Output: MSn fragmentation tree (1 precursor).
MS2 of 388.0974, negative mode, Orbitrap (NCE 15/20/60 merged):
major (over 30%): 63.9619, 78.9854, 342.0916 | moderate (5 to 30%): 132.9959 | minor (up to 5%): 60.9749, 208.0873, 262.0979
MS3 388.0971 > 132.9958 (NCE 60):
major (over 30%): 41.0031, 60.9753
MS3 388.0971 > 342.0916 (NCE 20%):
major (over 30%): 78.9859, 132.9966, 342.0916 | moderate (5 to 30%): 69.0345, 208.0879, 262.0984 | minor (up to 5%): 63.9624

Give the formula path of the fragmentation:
C18H18N3O5S- -(C14H13N3O2)-> C4H5O3S-
C18H18N3O5S- -(CH2O2)-> C17H16N3O3S-
Adduct	[M+HCOO]-
Formula	C17H17N3O3S
Smiles	CS(=O)(=O)CCC(=O)Nc1ccc(-n2cnc3ccccc32)cc1
